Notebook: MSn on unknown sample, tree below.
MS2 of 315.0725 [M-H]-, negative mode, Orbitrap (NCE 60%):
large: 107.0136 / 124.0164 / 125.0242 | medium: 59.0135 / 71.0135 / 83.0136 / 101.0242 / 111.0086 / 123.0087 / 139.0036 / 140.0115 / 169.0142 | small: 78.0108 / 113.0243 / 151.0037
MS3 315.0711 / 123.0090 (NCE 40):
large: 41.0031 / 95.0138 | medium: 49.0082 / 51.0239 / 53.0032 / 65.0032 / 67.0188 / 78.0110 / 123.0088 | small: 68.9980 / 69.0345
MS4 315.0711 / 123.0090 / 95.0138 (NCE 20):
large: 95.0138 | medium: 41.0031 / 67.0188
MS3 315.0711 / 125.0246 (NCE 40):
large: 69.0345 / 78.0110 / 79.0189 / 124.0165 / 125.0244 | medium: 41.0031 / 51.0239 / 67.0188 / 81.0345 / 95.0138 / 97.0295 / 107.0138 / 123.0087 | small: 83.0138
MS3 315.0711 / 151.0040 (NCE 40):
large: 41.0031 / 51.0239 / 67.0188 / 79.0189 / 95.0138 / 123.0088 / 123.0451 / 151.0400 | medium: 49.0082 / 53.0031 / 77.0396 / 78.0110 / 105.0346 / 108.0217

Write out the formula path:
C13H15O9-, minus C7H12O6 gives C6H3O3-, minus CO gives C5H3O2-
C13H15O9-, minus C7H10O6 gives C6H5O3-
C13H15O9-, minus C6H12O5 gives C7H3O4-
formula: C13H16O9
class: Benzoic acids and derivatives
smiles: O=C(OC1COC(CO)C(O)C1O)c1cc(O)c(O)c(O)c1
name: Ginnalin C
